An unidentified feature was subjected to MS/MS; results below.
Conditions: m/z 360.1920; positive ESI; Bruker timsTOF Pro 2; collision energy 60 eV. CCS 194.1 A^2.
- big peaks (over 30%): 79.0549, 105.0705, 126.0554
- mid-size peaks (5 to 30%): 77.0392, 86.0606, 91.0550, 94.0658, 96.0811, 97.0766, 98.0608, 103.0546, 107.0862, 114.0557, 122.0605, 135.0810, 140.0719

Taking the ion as [M+H]+, the neutral mass is 360.1920 - 1.0073 = 359.1847 Da.
Considering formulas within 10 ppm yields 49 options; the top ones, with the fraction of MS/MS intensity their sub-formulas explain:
C19H25N3O4 +0.6 ppm, 100%
C12H25N9O2S -1.3 ppm, 100%
C16H26FN3O5 -2.6 ppm, 100%
C14H26ClN7O2 +3.0 ppm, 100%
Tied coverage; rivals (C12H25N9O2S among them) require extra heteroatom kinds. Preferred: C19H25N3O4, +0.6 ppm, RDBE 9.
Can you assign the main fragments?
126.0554 C6H8NO2+, loss of C13H18N2O2
105.0705 C8H9+, loss of C11H17N3O4
103.0546 C8H7+, loss of C11H19N3O4
79.0549 C6H7+, loss of C13H19N3O4
77.0392 C6H5+, loss of C13H21N3O4; phenyl
Here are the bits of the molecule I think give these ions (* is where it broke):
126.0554 *CC(CC(*)=O)C(=O)NC
105.0705 *c1cc(C)cc(C)c1
103.0546 *c1cc(C)cc(C)c1
Conclusion: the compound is CNC(=O)C1CC(=O)N(C2CN(C(=O)COc3cc(C)cc(C)c3)C2)C1, formula C19H25N3O4.
